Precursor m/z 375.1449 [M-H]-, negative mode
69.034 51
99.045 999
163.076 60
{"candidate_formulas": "C20H24O7 (-0.1 ppm), C11H26FN4O7P (-0.4 ppm), C21H20N4O3 (-3.6 ppm); 53 CHNOPSFCl formulas within 5 ppm", "formula": "C20H24O7", "fragments": "99.045 C5H7O2-, 69.034 C4H5O-", "class": "Fatty Acyls / Fatty acid esters", "smiles": "C=C1CC(=O)C2OC2(C)CC2OC(=O)C(=C)C2C(O)C1OC(=O)C(C)=CC", "instrument": "Orbitrap ID-X", "collision_energy": "NCE 60"}
